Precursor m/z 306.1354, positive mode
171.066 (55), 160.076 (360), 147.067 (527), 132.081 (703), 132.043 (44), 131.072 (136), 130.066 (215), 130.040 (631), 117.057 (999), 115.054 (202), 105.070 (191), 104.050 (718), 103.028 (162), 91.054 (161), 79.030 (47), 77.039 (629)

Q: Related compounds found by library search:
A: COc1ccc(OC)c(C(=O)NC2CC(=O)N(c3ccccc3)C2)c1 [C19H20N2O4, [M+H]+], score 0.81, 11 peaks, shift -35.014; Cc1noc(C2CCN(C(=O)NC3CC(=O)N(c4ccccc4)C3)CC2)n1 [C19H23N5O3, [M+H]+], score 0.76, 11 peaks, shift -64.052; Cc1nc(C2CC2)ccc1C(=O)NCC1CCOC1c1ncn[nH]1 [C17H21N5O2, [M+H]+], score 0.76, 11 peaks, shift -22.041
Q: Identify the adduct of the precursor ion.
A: [M+H]+
Q: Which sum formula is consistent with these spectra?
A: C17H15N5O
Q: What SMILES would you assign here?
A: O=C1CC(Nc2ccc3nccnc3n2)CN1c1ccccc1
Q: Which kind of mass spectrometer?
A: Bruker timsTOF Pro 2
Q: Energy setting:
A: 60 eV
Q: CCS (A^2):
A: 166.7
